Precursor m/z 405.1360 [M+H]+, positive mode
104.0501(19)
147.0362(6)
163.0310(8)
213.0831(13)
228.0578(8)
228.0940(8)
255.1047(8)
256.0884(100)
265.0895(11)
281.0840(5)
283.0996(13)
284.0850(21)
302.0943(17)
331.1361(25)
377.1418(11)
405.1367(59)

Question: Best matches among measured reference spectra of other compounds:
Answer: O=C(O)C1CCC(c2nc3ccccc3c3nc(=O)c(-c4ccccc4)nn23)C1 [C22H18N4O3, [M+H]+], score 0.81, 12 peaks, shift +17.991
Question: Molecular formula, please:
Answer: C22H17FN4O3
Question: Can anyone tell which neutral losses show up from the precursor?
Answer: CO (carbon monoxide) to 377.1418
Question: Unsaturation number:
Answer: 16
Question: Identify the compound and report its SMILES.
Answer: O=C(O)C1CCC(c2nc3cc(F)ccc3c3nc(=O)c(-c4ccccc4)nn23)C1
Question: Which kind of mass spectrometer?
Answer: Bruker timsTOF Pro 2
Question: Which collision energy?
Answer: 40 eV
Question: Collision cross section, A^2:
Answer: 191.8
